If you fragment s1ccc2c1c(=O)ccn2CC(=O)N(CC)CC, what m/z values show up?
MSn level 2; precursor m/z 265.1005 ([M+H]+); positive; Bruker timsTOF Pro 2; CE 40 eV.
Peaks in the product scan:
low abundance [below 5%]: 137.0308 [C7H7NS+]	104.0494	109.0119	110.0189	147.0152 [C8H5NS+]
less abundant [5-30%]: 265.1019 [C13H17N2O2S+]	114.0921 [C6H12NO+]	152.0168 [C7H6NOS+]
abundant [above 30% of base peak]: 86.0976 [C5H12N+]	72.0820 [C4H10N+]	165.0250 [C8H7NOS+]	164.0172 [C8H6NOS+]	192.0117 [C9H6NO2S+]	136.0227 [C7H6NS+]
CCS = 159.4
